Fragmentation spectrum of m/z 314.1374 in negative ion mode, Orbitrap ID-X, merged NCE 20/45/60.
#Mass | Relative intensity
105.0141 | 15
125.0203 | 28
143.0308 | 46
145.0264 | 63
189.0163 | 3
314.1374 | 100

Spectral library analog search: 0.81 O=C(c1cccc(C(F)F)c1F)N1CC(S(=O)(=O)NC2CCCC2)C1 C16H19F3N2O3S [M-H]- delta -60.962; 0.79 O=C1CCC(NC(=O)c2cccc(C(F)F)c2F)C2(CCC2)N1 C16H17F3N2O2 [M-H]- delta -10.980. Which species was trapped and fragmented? [M-H]-. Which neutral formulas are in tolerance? C16H20F3NO2 (+0.2 ppm), C8H23Cl2N9 (-2.1 ppm), C12H27FNO3PS (+4.3 ppm), C12H22N5O3P (-4.3 ppm); 18 CHNOPSFCl formulas within 5 ppm. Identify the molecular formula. C16H20F3NO2. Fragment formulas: 145.0264 C7H4F3-, 125.0203 C7H3F2-, 105.0141 C7H2F-. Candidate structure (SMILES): CC(C)(NC(=O)c1ccc(C(F)F)c(F)c1)C1CCOCC1.
